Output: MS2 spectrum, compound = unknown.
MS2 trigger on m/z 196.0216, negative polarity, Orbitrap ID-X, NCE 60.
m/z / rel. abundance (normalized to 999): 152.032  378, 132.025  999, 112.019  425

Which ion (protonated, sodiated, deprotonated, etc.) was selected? [M-H]-
Molecular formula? C9H5F2NO2
Write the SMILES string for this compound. O=C(O)c1cc2c(F)cc(F)cc2[nH]1
